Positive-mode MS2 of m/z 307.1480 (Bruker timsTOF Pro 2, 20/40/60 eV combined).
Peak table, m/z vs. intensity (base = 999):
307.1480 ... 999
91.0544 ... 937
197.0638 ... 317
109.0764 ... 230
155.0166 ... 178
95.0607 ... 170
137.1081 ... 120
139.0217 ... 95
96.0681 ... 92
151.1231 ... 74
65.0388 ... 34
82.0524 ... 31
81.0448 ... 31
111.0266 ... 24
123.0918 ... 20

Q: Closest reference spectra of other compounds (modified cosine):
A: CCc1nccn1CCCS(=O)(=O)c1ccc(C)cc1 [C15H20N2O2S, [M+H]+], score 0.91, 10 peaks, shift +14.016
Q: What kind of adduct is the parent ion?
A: [M+H]+
Q: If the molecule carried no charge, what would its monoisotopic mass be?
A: 306.1402
Q: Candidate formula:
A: C16H22N2O2S
Q: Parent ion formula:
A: C16H23N2O2S+
Q: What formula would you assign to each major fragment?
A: 197.0638 C10H13O2S+; 109.0764 C6H9N2+; 91.0544 C7H7+
Q: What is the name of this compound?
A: 1-[3-(3-methylbenzenesulfonyl)propyl]-2-(propan-2-yl)-1H-imidazole
Q: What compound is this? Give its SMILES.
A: Cc1cccc(S(=O)(=O)CCCn2ccnc2C(C)C)c1
